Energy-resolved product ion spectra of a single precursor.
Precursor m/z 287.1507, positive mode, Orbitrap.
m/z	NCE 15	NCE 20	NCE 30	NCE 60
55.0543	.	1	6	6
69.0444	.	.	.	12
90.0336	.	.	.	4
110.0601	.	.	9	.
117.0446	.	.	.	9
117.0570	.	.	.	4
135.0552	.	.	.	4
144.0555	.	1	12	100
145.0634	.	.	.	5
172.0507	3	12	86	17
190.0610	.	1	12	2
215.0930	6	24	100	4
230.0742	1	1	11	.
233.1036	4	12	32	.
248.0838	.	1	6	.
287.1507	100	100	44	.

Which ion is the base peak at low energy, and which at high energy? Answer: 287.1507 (C15H19N4O2+) and 144.0555 (C8H6N3+), respectively.
ADDUCT: [M+H]+
FRAGMENTS: 233.1036 C11H13N4O2+, 215.0930 C11H11N4O+, 172.0507 C9H6N3O+, 144.0555 C8H6N3+, 69.0444 C3H5N2+
FORMULA: C15H18N4O2
SMILES: c1ccn(-c2cc(C(=O)N3CCOCCC3C)ccn2)n1
